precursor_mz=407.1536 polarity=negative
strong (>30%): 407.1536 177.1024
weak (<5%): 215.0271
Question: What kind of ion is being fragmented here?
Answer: [M-H]-
Question: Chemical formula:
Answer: C22H24N4O2S
Question: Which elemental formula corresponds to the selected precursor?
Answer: C22H23N4O2S-
Question: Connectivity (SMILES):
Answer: C1CN(C(=O)Cc2csc(Nc3ccccc3)n2)CCN1c1ccccc1OC
Question: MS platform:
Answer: Orbitrap ID-X
Question: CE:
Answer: NCE 20
